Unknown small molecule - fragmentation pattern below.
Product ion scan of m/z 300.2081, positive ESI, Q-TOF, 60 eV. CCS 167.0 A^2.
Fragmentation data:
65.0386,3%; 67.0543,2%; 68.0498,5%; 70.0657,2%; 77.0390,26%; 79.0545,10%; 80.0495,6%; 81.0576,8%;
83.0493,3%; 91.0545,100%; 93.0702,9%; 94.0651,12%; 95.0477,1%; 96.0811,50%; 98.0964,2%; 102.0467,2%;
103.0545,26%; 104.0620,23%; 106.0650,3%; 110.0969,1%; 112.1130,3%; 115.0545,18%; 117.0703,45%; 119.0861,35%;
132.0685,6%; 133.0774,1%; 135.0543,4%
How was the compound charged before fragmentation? [M+H]+. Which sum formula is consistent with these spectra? C18H25N3O. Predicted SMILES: CCc1ccccc1Cc1noc(CC2CCN(C)CC2)n1.
